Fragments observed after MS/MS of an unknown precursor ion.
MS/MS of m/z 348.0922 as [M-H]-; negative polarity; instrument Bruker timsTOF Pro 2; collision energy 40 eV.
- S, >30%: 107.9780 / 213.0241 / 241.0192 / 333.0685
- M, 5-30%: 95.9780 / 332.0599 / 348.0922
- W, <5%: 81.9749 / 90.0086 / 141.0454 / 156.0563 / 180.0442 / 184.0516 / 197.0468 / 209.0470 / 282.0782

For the [M-H]- case the neutral comes to 348.0922 + 1.0073 = 349.0995 Da.
Within 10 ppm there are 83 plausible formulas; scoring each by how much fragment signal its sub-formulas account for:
C17H17ClFN3O2 +0.4 ppm, 100%
C18H15N5OS -0.7 ppm, 100%
C20H16ClN3O +3.7 ppm, 99%
C15H16FN5O2S -4.0 ppm, 100%
Fragment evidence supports C18H15N5OS and C17H17ClFN3O2 equally; accepted formula C18H15N5OS at -0.7 ppm with RDBE 14.
Fragment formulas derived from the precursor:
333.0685 C17H11N5OS-, loss of a methyl radical (CH3)
332.0599 C17H10N5OS-, loss of CH4
282.0782 C17H8N5-, loss of CH6OS
241.0192 C11H5N4OS-, loss of C7H9N
213.0241 C10H5N4S-, loss of C8H9NO
The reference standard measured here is N-[4-cyano-3-(methylsulfanyl)-1-phenyl-1H-pyrazol-5-yl]-2-methylpyridine-4-carboxamide, C18H15N5OS, CSc1nn(-c2ccccc2)c(NC(=O)c2ccnc(C)c2)c1C#N.
